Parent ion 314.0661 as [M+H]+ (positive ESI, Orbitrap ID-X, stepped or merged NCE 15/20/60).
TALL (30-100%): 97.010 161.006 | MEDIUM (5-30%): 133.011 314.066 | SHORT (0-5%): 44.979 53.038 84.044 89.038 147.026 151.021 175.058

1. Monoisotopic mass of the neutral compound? 313.0595
2. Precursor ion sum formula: C17H16NOS2+
3. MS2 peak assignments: 161.006 C9H5OS+; 151.021 C8H7OS+; 133.011 C8H5S+; 97.010 C5H5S+
4. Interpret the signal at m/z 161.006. C9H5OS+
5. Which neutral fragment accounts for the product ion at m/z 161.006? C8H11NS
6. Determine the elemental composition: C17H15NOS2
7. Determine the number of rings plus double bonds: 11
8. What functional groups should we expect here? amide, benzene ring, thiophene
9. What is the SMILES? O=C(c1cc2ccccc2s1)N(Cc1ccsc1)C1CC1
